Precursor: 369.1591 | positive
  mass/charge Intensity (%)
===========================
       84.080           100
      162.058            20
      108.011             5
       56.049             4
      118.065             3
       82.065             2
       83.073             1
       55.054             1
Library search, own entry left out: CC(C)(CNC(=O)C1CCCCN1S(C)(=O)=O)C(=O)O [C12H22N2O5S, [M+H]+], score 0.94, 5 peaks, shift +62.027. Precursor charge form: [M+H]+. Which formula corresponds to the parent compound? C16H24N4O4S. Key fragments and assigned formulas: 162.058 C6H12NO2S+, 108.011 C2H6NO2S+, 84.080 C5H10N+. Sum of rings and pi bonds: 7. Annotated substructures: amide, sulfonamide, piperidine. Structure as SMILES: CS(=O)(=O)N1CCC(C(=O)N2CCCC(Oc3cnccn3)C2)CC1. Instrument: Orbitrap ID-X. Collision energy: NCE 60.
